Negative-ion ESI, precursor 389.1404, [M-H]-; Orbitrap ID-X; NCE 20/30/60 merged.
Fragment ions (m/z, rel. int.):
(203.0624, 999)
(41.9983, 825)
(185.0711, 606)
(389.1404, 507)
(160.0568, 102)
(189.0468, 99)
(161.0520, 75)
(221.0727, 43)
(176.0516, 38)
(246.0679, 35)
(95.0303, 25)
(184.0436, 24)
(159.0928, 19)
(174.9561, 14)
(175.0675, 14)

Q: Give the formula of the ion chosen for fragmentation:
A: C22H18FN4O2-
Q: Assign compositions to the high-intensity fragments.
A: 246.0679 C12H9FN3O2-, 203.0624 C11H8FN2O-, 189.0468 C10H6FN2O-, 185.0711 C11H9N2O-, 161.0520 C9H6FN2-, 41.9983 CNO-
Q: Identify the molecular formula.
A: C22H19FN4O2
Q: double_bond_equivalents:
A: 15
Q: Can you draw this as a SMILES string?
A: O=C(Cn1cnc(-c2ccc(F)cc2)cc1=O)NCCc1c[nH]c2ccccc12
